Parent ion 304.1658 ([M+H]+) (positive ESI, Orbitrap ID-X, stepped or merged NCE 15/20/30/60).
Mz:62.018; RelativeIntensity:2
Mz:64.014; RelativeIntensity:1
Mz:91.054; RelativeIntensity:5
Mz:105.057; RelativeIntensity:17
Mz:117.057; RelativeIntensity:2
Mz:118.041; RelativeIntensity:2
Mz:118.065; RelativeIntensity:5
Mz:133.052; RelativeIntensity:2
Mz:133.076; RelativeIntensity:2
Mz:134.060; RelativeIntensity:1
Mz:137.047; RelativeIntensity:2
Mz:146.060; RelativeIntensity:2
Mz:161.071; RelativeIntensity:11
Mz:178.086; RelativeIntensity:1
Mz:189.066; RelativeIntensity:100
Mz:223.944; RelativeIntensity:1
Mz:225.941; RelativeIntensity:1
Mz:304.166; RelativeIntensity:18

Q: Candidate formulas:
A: C16H21N3O3 (+0.8 ppm), C13H25ClF3NO (+2.8 ppm), C14H26NO4P (-4.7 ppm); 11 CHNOPSFCl formulas within 5 ppm
Q: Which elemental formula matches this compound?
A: C16H21N3O3
Q: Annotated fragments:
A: 189.066 C10H9N2O2+, 161.071 C9H9N2O+, 105.057 C7H7N+
Q: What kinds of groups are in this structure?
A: amide; urea; benzene ring
Q: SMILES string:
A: C1CNC(=O)N1c1ccc(C(=O)N2CCOCCC2C)cc1
